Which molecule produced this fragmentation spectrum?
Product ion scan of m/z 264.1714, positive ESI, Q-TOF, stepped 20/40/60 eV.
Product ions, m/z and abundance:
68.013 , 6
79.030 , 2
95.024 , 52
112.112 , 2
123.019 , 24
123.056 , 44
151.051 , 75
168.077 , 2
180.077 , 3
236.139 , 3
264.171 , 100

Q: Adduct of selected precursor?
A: [M+H]+
Q: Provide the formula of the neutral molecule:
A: C14H21N3O2
Q: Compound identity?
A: 1-(5-ethoxypyrazine-2-carbonyl)-3-methylazepane
Q: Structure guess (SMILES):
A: CCOc1cnc(C(=O)N2CCCCC(C)C2)cn1
